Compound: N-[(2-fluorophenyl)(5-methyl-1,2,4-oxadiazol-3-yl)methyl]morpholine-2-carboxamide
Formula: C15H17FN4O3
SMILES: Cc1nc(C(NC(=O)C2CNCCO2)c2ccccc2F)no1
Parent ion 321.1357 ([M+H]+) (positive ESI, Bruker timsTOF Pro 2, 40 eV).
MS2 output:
86.0608 | 71 [C4H8NO+]
95.0293 | 7 [C6H4F+]
120.0377 | 14
122.0406 | 32 [C7H5FN+]
124.0562 | 31 [C7H7FN+]
149.0513 | 100 [C8H6FN2+]
150.0368 | 86 [C8H5FNO+]
191.0621 | 47 [C10H8FN2O+]
CCS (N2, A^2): 177.6
